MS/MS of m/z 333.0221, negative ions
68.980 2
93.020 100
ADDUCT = [M-H]-
FORMULA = C14H11ClN4O2S
SMILES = O=C(Cc1csc(-c2nnc[nH]2)n1)OCc1ccc(Cl)cc1
INSTRUMENT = Bruker timsTOF Pro 2
COLLISION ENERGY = 60 eV
CCS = 173.0
